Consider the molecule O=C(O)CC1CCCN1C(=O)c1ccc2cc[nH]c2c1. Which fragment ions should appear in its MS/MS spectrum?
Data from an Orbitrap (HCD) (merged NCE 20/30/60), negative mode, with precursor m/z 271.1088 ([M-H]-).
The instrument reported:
41.9981 = 41 CNO-; 115.0422 = 32 C8H5N-; 116.0501 = 144 C8H6N-; 159.0558 = 52 C9H7N2O-; 171.0558 = 389 C10H7N2O-; 227.1185 = 999 C14H15N2O-; 271.1082 = 303 C15H15N2O3-
